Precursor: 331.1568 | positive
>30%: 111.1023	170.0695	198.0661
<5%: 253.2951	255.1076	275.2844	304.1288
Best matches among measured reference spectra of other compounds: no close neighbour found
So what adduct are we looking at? [M+H]+
Monoisotopic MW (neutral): 330.1492
Best-fit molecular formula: C17H19FN4O2
What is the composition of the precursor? C17H20FN4O2+
Top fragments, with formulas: 198.0661 C11H8N3O+; 170.0695 C10H8N3+
Any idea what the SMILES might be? O=C(c1cccc(Nc2cnccn2)c1)N1CCCC(F)(CO)C1
Instrument: Bruker timsTOF Pro 2
CE: 40 eV
CCS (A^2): 166.2
